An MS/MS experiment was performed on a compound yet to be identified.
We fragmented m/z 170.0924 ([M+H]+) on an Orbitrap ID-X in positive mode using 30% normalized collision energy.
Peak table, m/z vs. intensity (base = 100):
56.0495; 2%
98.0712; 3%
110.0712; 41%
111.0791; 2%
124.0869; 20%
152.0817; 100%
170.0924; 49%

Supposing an [M+H]+ ion, M works out to 170.0924 - 1.0073 = 169.0851 Da.
Formula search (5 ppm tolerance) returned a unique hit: C7H11N3O2 [0.0 ppm; RDBE 4].
The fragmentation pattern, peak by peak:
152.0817 C7H10N3O+, loss of water (H2O)
124.0869 C6H10N3+, loss of formic acid (or H2O + CO) (CH2O2)
110.0712 C5H8N3+, loss of acetic acid (C2H4O2)
98.0712 C4H8N3+, loss of C3H4O2
Each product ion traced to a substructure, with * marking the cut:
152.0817 *C(=O)CCc1nnc(C)n1C
124.0869 *CCc1nnc(C)n1C
110.0712 *Cc1nnc(C)n1C
98.0712 *c1nnc(C)n1C
Pretty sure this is C(CC(=O)O)c1nnc(C)n1C - formula checks out as C7H11N3O2.
